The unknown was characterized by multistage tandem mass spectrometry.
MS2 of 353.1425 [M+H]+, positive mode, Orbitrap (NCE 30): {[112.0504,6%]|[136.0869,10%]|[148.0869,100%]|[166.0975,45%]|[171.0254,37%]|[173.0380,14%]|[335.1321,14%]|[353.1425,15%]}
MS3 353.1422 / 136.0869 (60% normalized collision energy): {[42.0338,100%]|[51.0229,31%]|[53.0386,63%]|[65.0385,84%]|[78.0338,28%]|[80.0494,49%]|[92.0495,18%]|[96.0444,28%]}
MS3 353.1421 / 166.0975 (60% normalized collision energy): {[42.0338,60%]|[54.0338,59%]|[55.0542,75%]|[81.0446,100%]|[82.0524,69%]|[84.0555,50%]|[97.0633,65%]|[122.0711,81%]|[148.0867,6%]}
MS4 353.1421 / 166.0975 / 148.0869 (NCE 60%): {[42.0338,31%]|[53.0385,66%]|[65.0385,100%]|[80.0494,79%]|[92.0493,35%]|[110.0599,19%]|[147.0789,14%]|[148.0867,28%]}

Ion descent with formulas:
C16H19F2N4O3+, minus C9H9F2NO3 gives C7H10N3+
C16H19F2N4O3+, minus C8H7F2NO2 gives C8H12N3O+, minus H2O gives C8H10N3+
Formula	C16H18F2N4O3
Smiles	COc1ccc(F)c(C(=O)NCC2CCC(c3n[nH]c(C)n3)O2)c1F
Name	2,6-difluoro-3-methoxy-N-{[(2R,5S)-5-(3-methyl-1H-1,2,4-triazol-5-yl)oxolan-2-yl]methyl}benzamide
